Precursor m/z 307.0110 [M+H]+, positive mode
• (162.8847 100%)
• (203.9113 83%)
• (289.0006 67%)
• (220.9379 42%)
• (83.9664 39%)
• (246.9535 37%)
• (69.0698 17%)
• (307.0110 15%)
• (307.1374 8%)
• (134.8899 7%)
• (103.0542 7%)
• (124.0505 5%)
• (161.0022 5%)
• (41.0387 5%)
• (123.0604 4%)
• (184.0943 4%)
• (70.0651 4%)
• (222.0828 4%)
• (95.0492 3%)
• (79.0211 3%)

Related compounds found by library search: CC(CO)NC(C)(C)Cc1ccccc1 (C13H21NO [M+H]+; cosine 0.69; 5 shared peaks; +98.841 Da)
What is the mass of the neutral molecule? 306.0038
Best-fit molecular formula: C10H15BrN2O2S
Any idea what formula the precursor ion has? C10H16BrN2O2S+
Rings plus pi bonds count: 4
Which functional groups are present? amide, alcohol, aryl bromide
Tentative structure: Cc1nsc(Br)c1C(=O)NC(C)CC(C)O
MS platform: Orbitrap ID-X
Energy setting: merged NCE 15/20/60
